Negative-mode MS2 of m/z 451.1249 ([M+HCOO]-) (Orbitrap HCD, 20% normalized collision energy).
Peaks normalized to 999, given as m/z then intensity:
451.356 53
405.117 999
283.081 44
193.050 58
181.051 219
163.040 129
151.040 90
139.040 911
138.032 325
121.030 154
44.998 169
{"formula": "C20H22O9", "smiles": "O=C(OCC1OC(Oc2ccc(O)cc2CO)C(O)C(O)C1O)c1ccccc1", "name": "Nigracin", "reported_from": "Itoa orientalis"}
